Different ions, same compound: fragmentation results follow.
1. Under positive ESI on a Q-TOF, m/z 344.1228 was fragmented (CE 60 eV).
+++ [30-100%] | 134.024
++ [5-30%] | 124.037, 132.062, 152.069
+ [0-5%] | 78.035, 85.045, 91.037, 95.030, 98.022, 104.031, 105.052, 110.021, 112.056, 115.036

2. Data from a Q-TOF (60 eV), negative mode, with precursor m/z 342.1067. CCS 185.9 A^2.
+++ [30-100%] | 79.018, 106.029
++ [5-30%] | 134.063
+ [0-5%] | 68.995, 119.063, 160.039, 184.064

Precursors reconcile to 343.1155 from 344.1228 as [M+H]+; 343.1140 from 342.1067 as [M-H]-.
1. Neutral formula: C15H16F3N3O3
2. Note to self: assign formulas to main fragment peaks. from the [M-H]- precursor, 184.064 C11H8N2O-; 106.029 C6H4NO-; 79.018 C5H3O-; 68.995 CF3-
3. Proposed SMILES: CC(=O)N1CC(NC(=O)c2cc(C#N)oc2C)CCC1C(F)(F)F
